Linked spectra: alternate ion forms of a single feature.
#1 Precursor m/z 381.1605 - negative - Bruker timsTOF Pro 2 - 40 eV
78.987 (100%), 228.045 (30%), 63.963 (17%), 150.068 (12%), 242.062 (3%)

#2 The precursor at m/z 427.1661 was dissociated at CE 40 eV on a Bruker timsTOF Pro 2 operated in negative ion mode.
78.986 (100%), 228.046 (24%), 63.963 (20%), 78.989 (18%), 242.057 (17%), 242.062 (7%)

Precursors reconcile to 382.1678 from 381.1605 as [M-H]-, 382.1679 from 427.1661 as [M+HCOO]-.
formula	C17H26N4O4S
fragments	from the [M-H]- precursor, 228.045 C8H10N3O3S-, 150.068 C7H8N3O-, 78.987 CH3O2S-, 63.963 O2S-
smiles	CC1CCC(NC(=O)Cn2cnc3c(c2=O)CCN(S(C)(=O)=O)C3)CC1
